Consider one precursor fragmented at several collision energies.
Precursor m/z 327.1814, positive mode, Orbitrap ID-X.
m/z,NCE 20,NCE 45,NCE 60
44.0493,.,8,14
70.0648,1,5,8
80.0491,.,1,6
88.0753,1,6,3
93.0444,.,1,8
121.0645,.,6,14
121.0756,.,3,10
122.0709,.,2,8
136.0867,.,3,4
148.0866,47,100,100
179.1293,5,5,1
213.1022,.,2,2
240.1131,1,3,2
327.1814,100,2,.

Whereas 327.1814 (C18H23N4O2+) is the most intense fragment under gentle conditions, 148.0866 (C8H10N3+) prevails under harsh ones.
{"adduct": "[M+H]+", "fragments": "148.0866 C8H10N3+; 121.0756 C7H9N2+; 121.0645 C8H9O+; 44.0493 C2H6N+", "formula": "C18H22N4O2", "smiles": "COc1cccc(CC(=O)N(C)C2CN(c3ccc(C)nn3)C2)c1"}
